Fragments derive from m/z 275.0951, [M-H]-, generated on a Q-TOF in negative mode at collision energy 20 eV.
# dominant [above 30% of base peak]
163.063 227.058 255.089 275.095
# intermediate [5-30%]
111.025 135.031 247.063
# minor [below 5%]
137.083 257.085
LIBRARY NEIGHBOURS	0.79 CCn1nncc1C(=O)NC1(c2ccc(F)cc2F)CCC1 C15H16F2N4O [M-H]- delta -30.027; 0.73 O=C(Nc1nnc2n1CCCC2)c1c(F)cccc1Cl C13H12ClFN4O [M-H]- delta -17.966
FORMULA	C13H13FN4O2
PRECURSOR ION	C13H12FN4O2-
FRAGMENTS	255.089 C13H11N4O2-; 247.063 C11H8FN4O2-; 227.058 C11H7N4O2-; 163.063 C7H7N4O-; 111.025 C6H4FO-
NEUTRAL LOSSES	FH (hydrogen fluoride) to 255.089, C2H4 (ethylene) to 247.063
RDBE	9
SMILES	O=C(Nc1n[nH]c(C2CCC2)n1)c1ccc(O)cc1F
